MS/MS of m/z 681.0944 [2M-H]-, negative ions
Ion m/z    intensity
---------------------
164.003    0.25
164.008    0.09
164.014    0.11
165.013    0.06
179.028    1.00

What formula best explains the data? C13H15N3O4S2
Formula, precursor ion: C26H29N6O8S4-
Assign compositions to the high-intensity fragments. 179.028 C8H7N2OS-; 165.013 C7H5N2OS-
Resolved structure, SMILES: c12ccc(OC)cc1sc(NC(=O)NC1CCS(=O)(=O)C1)n2
Give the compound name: 1-(1,1-dioxo-1lambda6-thiolan-3-yl)-3-(6-methoxy-1,3-benzothiazol-2-yl)urea
Instrument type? Bruker timsTOF Pro 2
Which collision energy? 60 eV
CCS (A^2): 262.3
